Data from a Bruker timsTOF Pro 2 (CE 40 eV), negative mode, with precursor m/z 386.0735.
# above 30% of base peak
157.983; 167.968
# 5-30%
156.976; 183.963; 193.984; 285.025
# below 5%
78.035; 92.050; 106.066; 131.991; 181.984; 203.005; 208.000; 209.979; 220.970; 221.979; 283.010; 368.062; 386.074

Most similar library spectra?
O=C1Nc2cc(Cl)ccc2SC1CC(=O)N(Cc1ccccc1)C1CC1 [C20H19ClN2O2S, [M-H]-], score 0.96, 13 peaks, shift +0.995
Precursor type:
[M-H]-
Formula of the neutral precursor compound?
C19H18ClN3O2S
Major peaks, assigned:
285.025 C15H10ClN2S-; 193.984 C9H5ClNS-; 183.963 C7H3ClNOS-; 167.968 C7H3ClNS-; 157.983 C6H5ClNS-; 156.976 C9HOS-
Best-matching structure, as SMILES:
O=C1Nc2cc(Cl)ccc2SC1CC(=O)N(Cc1cccnc1)C1CC1
